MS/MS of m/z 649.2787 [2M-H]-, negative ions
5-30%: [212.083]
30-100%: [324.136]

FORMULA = C18H19N3O3
RDBE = 11
SMILES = Cc1nc(-c2ccccc2)ncc1C(=O)NC1CCCC1C(=O)O
INSTRUMENT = Bruker timsTOF Pro 2
COLLISION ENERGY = 40 eV
CCS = 250.1
